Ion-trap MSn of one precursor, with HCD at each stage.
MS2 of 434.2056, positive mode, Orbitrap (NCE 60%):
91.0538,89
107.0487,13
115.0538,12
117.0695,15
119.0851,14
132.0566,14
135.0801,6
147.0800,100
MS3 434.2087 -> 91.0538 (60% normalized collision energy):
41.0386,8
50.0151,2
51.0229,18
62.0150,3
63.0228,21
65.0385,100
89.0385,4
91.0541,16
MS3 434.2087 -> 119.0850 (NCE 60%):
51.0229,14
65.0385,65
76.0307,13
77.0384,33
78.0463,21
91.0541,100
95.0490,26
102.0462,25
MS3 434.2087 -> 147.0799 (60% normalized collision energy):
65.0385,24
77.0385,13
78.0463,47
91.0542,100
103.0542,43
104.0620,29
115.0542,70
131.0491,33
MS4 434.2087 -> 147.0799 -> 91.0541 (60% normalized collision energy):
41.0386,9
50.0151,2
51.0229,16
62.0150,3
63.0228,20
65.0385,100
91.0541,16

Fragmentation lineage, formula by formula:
C25H28N3O4+ -(C18H21N3O4)-> C7H7+
C25H28N3O4+ -(C16H17N3O4)-> C9H11+
C25H28N3O4+ -(C15H17N3O3)-> C10H11O+ -(C3H4O)-> C7H7+
ADDUCT	[M+H]+
FORMULA	C25H27N3O4
SMILES	COc1ccc(C2(C(=O)N3CCCC(c4noc(-c5cccc(OC)c5)n4)C3)CC2)cc1
NAME	3-[5-(3-METHOXYPHENYL)-1,2,4-OXADIAZOL-3-YL]-1-[1-(4-METHOXYPHENYL)CYCLOPROPANECARBONYL]PIPERIDINE
